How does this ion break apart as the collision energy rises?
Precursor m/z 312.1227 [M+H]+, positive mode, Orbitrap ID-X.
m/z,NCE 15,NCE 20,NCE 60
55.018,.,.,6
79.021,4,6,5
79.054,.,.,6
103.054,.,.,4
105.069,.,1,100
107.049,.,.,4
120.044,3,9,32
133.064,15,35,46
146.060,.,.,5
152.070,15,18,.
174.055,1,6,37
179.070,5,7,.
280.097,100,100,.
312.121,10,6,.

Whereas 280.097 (C17H14NO3+) is the most intense fragment under gentle conditions, 105.069 (C8H9+) prevails under harsh ones.
fragments	280.097 C17H14NO3+; 174.055 C10H8NO2+; 152.070 C8H10NO2+; 133.064 C9H9O+; 120.044 C7H6NO+; 105.069 C8H9+
formula	C18H17NO4
smiles	COC(=O)c1ccccc1NC(=O)C1COc2ccccc2C1
